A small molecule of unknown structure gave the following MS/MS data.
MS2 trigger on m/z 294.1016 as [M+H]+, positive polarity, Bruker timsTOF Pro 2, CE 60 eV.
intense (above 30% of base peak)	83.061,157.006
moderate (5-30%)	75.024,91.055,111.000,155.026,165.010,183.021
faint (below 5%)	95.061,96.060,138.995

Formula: C14H16ClN3O2. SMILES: Cn1cncc1CNCc1cc(Cl)c2c(c1)OCCO2.
